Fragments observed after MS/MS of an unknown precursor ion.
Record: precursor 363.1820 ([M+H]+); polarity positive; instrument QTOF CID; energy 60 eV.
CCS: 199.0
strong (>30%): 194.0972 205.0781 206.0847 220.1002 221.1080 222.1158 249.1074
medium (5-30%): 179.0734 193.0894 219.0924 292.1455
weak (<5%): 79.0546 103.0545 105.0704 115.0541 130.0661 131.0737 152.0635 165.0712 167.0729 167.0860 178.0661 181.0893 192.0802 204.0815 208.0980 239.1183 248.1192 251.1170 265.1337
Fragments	222.1158 C15H14N2+, 221.1080 C15H13N2+, 220.1002 C15H12N2+, 206.0847 C14H10N2+, 205.0781 C14H9N2+
Formula	C21H22N4O2
Rdbe	13
Smiles	Cc1ccc(C)c(-n2cnc3cc(C(=O)NC4CC(C(N)=O)C4)ccc32)c1
